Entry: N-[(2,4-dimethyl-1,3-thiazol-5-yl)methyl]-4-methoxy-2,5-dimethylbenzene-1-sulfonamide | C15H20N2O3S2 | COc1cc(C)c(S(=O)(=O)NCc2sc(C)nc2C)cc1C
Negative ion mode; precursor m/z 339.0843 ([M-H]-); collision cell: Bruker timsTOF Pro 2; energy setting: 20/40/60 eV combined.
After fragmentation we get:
• 70.9967 → 14.8
• 112.0220 → 5.4 = C5H6NS-
• 135.0677 → 9.0
• 199.0353 → 18.2
• 214.0543 → 55.7 = C9H12NO3S-
• 339.0844 → 100.0 = C15H19N2O3S2-
CCS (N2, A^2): 179.4
